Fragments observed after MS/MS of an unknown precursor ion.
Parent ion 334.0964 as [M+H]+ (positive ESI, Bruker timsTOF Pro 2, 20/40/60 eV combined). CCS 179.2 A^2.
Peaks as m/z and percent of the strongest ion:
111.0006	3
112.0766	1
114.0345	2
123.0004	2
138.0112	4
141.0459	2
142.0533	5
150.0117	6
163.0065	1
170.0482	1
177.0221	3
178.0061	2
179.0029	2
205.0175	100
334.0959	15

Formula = C16H16ClN3O3
Smiles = O=C(O)C1CCN(C(=O)c2cnn(-c3ccccc3Cl)c2)CC1
